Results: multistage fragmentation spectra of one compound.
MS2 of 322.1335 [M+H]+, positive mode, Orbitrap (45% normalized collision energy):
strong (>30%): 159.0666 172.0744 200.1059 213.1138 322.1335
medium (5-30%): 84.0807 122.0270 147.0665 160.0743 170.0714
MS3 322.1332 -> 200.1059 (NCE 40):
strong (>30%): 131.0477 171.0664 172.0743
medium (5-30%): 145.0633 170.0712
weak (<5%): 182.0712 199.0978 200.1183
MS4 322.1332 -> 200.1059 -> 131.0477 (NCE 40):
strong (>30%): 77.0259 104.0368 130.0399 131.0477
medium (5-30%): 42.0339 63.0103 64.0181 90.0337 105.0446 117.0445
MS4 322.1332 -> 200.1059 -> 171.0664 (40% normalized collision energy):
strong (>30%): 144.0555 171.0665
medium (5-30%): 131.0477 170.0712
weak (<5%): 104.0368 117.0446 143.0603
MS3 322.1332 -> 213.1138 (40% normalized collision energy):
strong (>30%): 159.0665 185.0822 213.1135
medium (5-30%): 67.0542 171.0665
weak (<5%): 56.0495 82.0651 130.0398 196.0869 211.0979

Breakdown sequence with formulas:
C14H20N5O2S+ -(C2H7NO2S)-> C12H13N4+
FORMULA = C14H19N5O2S
SMILES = CN(C1CCCN(c2ncnc3cnccc23)C1)S(C)(=O)=O
